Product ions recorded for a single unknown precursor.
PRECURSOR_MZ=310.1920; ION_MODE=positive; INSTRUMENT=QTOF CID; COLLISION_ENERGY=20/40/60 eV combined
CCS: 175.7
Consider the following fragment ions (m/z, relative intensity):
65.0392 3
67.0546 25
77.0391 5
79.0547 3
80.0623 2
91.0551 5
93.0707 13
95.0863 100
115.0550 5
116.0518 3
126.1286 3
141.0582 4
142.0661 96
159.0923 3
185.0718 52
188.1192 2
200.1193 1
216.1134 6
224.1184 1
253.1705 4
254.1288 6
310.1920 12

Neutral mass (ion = [M+H]+): 310.1920 - 1.0073 = 309.1847 Da.
Accurate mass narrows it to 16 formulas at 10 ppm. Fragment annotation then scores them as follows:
C19H23N3O +2.0 ppm, 99%
C9H21F2N9O +3.3 ppm, 93%
C9H24FN9S -3.9 ppm, 74%
C12H20FN9 +7.0 ppm, 99%
Although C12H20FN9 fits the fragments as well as C19H23N3O does, the formula is C19H23N3O (+2.0 ppm, RDBE 10).
Formulas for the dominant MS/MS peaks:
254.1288 C15H16N3O+, loss of C4H8
216.1134 C12H14N3O+, loss of C7H10
185.0718 C11H9N2O+, loss of C8H15N
142.0661 C10H8N+, loss of C9H16N2O
95.0863 C7H11+, loss of C12H13N3O
93.0707 C7H9+, loss of C12H15N3O
67.0546 C5H7+, loss of C14H17N3O
Fragment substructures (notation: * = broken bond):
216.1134 *N(C)C(=O)NCc1cccc2cccnc12
185.0718 *C(=O)NCc1cccc2cccnc12
142.0661 *Cc1cccc2cccnc12
95.0863 *C(C1CC1)C1CC1
Note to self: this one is CN(C(=O)NCc1cccc2cccnc12)C(C1CC1)C1CC1, C19H23N3O.
